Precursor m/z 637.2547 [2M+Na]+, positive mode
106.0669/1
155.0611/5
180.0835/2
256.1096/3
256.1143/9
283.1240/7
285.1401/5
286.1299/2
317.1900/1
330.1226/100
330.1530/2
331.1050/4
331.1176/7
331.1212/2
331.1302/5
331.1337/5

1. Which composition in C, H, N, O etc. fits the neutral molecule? C18H17N3O2
2. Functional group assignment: amide; benzene ring; pyridine; pyrimidine
3. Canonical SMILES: CCc1ccccc1NC(=O)c1cnc2ccc(C)cn2c1=O
4. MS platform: Bruker timsTOF Pro 2
5. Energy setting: 60 eV
6. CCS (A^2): 262.7
